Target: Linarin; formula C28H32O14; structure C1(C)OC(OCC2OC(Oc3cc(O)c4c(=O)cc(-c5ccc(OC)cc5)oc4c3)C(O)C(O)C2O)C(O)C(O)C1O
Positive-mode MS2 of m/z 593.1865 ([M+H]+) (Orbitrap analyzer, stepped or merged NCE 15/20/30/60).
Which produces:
71.0487	35	C4H7O+
85.0279	42	C4H5O2+
242.0572	26	C14H10O4+
270.0522	65	C15H10O5+
285.0757	999	C16H13O5+
447.1280	339	C22H23O10+
593.1864	40	C28H33O14+
